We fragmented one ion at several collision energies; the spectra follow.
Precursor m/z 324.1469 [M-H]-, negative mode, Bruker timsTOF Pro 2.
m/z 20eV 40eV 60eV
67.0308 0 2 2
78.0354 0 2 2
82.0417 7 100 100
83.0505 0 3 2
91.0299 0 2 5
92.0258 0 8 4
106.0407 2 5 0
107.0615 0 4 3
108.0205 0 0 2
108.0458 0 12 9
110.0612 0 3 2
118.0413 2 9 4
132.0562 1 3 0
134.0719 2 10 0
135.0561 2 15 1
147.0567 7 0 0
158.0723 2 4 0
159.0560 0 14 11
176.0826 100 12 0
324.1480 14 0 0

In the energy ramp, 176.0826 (C9H10N3O-) starts as the base peak and 82.0417 (C3H4N3-) ends as it.
1. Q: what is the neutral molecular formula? C17H19N5O2
2. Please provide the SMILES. Cc1ccc(Cn2nccc2NC(=O)NC(C)c2ccncc2)o1
3. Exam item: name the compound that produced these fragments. 3-{1-[(5-methylfuran-2-yl)methyl]-1H-pyrazol-5-yl}-1-[1-(pyridin-4-yl)ethyl]urea
